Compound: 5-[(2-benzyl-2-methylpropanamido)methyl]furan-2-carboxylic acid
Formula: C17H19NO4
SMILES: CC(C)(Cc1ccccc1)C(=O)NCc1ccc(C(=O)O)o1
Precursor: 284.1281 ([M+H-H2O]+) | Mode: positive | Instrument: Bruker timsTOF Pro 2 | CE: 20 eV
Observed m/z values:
95.0124 81 C5H3O2+
98.0608 69 C5H8NO+
131.0859 183 C10H11+
159.0817 680 C11H11O+
187.0781 62
227.1090 999 C15H15O2+
256.1352 209 C16H18NO2+
284.1307 243 C17H18NO3+
